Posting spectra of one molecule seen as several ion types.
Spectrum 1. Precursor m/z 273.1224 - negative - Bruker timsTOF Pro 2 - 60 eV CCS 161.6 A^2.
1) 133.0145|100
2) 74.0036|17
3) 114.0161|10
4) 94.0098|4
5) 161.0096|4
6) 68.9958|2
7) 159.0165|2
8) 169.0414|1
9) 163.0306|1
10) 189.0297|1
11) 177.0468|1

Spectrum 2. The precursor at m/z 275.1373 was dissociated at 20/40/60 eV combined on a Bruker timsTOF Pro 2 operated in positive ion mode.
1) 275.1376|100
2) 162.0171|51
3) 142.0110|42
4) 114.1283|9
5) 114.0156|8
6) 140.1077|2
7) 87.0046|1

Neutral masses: 274.1297 from 273.1224 as [M-H]-; 274.1300 from 275.1373 as [M+H]+.
- Deduce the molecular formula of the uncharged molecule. C13H17F3N2O
- Base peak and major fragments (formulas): from the [M-H]- precursor, 161.0096 C6H2F3NO-, 133.0145 C5H2F3N-, 114.0161 C5H2F2N-, 94.0098 C5HFN-, 74.0036 C5N-
- Structure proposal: C1(C)CCCCN(C(=O)c2c[nH]c(C(F)(F)F)c2)C1
